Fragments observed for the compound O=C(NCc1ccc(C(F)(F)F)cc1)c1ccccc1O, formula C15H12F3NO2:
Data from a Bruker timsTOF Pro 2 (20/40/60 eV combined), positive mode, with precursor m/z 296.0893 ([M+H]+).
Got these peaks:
- Strong (over 30%): 109.046; 159.043; 296.091
- Medium (5 to 30%): 119.030; 121.030
- Weak (up to 5%): 120.044; 139.036
